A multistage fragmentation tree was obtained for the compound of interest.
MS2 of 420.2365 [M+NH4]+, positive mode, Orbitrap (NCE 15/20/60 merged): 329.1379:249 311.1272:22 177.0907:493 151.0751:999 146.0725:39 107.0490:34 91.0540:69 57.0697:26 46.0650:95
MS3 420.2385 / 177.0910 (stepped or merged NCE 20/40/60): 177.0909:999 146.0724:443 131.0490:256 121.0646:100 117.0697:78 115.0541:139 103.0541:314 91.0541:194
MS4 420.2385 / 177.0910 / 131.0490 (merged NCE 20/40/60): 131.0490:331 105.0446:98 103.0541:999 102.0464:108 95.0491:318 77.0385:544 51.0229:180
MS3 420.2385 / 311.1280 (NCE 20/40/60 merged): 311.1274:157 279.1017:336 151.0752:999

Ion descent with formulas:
C23H34NO6+, minus C12H21NO4 gives C11H13O2+, minus C2H6O gives C9H7O+
C23H34NO6+, minus C4H15NO2 gives C19H19O4+
Q: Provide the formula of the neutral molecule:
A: C23H30O6
Q: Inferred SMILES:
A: C(O)(CCc1ccc(OC)c(OC)c1)c1cccc(OCC(=O)OC(C)(C)C)c1
